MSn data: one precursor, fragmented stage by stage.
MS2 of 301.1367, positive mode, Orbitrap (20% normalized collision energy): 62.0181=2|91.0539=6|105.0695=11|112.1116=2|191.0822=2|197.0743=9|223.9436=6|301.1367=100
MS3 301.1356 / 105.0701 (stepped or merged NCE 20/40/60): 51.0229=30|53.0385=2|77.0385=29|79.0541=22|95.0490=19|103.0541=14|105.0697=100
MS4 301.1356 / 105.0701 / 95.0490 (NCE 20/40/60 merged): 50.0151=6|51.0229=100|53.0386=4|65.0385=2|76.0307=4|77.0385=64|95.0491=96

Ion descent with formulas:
C17H21N2OS+, minus C9H12N2OS gives C8H9+
Adduct	[M+H]+
Formula	C17H20N2OS
Smiles	c1(SCC)nc(=O)n(CCc2ccccc2)c2c1CCC2
